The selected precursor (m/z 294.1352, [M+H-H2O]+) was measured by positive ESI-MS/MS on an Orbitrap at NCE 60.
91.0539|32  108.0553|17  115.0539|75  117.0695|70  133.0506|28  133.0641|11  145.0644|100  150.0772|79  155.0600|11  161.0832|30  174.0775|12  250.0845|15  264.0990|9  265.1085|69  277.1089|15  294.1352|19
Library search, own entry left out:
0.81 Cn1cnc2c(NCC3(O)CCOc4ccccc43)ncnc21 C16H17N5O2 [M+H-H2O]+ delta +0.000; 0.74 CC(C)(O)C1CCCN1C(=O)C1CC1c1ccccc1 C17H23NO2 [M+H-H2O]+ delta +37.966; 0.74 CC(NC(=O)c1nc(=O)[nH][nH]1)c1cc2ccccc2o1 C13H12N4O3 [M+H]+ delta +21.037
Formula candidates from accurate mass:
C8H19ClFN9O (-0.1 ppm), C16H17N5O2 (+0.8 ppm), C13H26FNO2S2 (-1.3 ppm), C12H22FNO7 (+1.5 ppm), C16H25NOS2 (+2.4 ppm); 12 CHNOPSFCl formulas within 5 ppm
Which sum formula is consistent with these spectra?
C16H17N5O2
Precursor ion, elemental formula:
C16H16N5O+
Which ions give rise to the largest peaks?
150.0772 C6H8N5+, 145.0644 C10H9O+, 115.0539 C9H7+
Any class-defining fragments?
91.0539 = benzyl/tropylium
Translate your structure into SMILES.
Cn1cnc2c(NCC(O)c3ccc4c(c3)CCO4)ncnc21
